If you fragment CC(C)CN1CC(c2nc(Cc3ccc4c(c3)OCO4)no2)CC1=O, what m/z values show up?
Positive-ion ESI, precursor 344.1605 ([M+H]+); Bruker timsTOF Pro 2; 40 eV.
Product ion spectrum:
{77.0386 (6); 84.0445 (7); 119.0609 (8); 135.0446 (100); 147.0559 (18); 177.0664 (14); 178.0582 (4); 229.0610 (4)}
CCS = 180.1
